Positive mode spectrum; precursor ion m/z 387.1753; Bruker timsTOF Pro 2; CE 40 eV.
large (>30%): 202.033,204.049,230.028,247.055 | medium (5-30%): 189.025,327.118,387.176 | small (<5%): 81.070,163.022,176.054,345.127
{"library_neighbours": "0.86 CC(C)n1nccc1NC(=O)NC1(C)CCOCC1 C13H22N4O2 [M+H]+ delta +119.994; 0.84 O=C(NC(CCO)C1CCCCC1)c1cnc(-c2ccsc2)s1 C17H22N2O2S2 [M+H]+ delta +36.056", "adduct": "[M+H]+", "neutral_mass": "386.1664", "formula": "C21H26N2O3S", "fragments": "230.028 C12H8NO2S+; 204.049 C11H10NOS+; 202.033 C11H8NOS+", "groups": "amide; benzene ring; thiazole", "smiles": "CC(C)OC1CCC(NC(=O)c2cnc(-c3ccc4c(c3)CCO4)s2)CC1"}
